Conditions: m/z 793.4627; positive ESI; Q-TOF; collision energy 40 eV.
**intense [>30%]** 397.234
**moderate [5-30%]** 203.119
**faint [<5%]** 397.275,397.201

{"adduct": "[2M+H]+", "formula": "C21H28N6O2", "groups": "amide, pyridine, piperidine, pyrazole", "smiles": "NC(=O)c1cc(C2CCCN(C(=O)c3ccc(N4CCCCCC4)nc3)C2)[nH]n1"}
